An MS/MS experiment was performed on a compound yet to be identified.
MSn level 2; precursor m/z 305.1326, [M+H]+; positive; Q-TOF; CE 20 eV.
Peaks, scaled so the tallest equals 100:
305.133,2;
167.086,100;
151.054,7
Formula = C16H20N2O2S
Smiles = S(=O)(=O)(N(C)C)N(C)Cc1cccc(-c2ccccc2)c1
